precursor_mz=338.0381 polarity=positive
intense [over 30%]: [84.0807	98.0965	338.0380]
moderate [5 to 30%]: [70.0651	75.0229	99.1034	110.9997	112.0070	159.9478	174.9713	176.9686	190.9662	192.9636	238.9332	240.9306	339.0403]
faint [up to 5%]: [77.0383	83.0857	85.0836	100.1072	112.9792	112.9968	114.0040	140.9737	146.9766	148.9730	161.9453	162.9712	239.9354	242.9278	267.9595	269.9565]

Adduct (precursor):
[M+H]+
Candidate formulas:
C13H17Cl2NO3S (+0.6 ppm), C8H15F3N3O2PS2 (+3.8 ppm), C11H13ClF5NOS (-5.4 ppm); 106 CHNOPSFCl formulas within 10 ppm
Based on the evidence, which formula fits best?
C13H17Cl2NO3S
Exercise: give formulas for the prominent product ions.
238.9332 C7H5Cl2O3S+, 174.9713 C7H5Cl2O+, 159.9478 C6H2Cl2O+, 110.9997 C6H4Cl+, 98.0965 C6H12N+, 84.0807 C5H10N+, 83.0857 C6H11+, 70.0651 C4H8N+
Q: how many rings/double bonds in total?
5
Which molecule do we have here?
1-(2,5-dichloro-4-methoxybenzenesulfonyl)-3-methylpiperidine
Structure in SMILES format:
COc1cc(Cl)c(S(=O)(=O)N2CCCC(C)C2)cc1Cl
MS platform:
Bruker timsTOF Pro 2
Energy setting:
20/40/60 eV combined
Collision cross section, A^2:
168.7
